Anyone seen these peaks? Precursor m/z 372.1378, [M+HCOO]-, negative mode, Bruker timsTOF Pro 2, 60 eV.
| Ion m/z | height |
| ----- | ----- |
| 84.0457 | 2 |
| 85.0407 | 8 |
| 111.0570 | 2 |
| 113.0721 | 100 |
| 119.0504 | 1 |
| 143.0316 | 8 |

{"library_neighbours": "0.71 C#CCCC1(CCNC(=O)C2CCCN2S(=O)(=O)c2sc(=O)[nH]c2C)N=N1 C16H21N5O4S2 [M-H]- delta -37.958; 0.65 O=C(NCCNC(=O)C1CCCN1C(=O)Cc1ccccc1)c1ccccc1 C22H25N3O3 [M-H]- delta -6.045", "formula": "C15H19F2N3O3", "precursor_ion": "C16H20F2N3O5-", "fragments": "143.0316 C7H5F2O-, 113.0721 C5H9N2O-, 85.0407 C3H5N2O-", "smiles": "CC(NC(=O)N1CCNC(=O)CC1)c1ccc(OC(F)F)cc1"}
